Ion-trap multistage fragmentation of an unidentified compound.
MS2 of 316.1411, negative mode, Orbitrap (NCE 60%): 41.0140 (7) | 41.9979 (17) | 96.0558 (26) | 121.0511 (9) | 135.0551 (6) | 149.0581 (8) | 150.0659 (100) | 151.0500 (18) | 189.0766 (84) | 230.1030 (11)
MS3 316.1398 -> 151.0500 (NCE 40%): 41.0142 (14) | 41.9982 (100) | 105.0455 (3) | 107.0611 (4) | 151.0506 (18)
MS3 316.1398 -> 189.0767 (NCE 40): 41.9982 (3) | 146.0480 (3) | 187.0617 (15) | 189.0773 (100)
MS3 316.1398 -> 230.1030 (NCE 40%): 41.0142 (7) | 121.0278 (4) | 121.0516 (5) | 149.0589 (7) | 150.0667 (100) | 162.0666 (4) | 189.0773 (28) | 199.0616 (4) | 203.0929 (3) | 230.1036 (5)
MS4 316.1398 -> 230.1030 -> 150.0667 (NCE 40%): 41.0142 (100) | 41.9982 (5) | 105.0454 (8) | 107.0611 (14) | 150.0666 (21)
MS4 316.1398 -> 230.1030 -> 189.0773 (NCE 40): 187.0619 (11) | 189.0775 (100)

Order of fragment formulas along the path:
C15H18N5O3- -(C6H9NO2)-> C9H9N4O-
C15H18N5O3- -(C4H6O2)-> C11H12N5O- -(C4H4N2)-> C7H8N3O-
C15H18N5O3- -(C4H6O2)-> C11H12N5O- -(C2H3N)-> C9H9N4O-
adduct: [M-H]-
formula: C15H19N5O3
smiles: CCOCC(=O)Nc1cc(C)nn1-c1nc(=O)c2c([nH]1)CCC2
